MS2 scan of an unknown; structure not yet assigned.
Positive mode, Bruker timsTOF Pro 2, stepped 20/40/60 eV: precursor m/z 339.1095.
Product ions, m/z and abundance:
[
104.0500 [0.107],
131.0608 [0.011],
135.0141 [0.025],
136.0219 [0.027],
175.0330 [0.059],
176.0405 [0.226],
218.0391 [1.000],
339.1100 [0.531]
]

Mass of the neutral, [M+H]+ basis: 339.1095 - 1.0073 = 338.1022 Da
With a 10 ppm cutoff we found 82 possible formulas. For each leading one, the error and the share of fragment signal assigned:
C10H14N10O2S +0.1 ppm, 100%
C10H20ClN6O3P -0.2 ppm, 99%
C15H16F2N4OS +2.8 ppm, 100%
C13H18F3N2O3P +4.5 ppm, 100%
C11H16F2N4O6 -4.6 ppm, 99%
Fragments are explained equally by C15H16F2N4OS and C10H14N10O2S; identified formula C15H16F2N4OS (+2.8 ppm, RDBE 9).
Explained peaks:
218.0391 C10H8N3OS+, loss of C5H9F2N
176.0405 C9H8N2S+, loss of C6H9F2N2O
175.0330 C9H7N2S+, loss of C6H10F2N2O
Fragments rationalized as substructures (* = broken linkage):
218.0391 *C(=O)NCc1nc(-c2ccncc2)cs1
176.0405 *Cc1nc(-c2ccncc2)cs1
175.0330 *Cc1nc(-c2ccncc2)cs1
Everything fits O=C(NCc1nc(-c2ccncc2)cs1)N1CCCC1C(F)F, a C15H16F2N4OS molecule.
